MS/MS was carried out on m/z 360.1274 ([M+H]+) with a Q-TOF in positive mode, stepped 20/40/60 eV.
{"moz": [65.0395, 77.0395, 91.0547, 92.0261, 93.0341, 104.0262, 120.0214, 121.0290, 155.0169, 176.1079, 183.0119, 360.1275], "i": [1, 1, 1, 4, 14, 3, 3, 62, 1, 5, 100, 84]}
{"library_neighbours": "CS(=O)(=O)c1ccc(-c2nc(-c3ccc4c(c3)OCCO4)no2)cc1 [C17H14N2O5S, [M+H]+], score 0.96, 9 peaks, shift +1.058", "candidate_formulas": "C19H21NO4S (+2.8 ppm), C12H21F3N3O4P (-5.7 ppm), C16H25NO4S2 (-6.6 ppm); 83 CHNOPSFCl formulas within 10 ppm", "formula": "C19H21NO4S", "fragments": "183.0119 C8H7O3S+, 176.1079 C11H14NO+, 93.0341 C6H5O+, 92.0261 C6H4O+", "groups": "amide, sulfone, methoxy, benzene ring", "smiles": "COc1ccc2c(c1)CCN(C(=O)c1ccc(S(C)(=O)=O)cc1)CC2"}
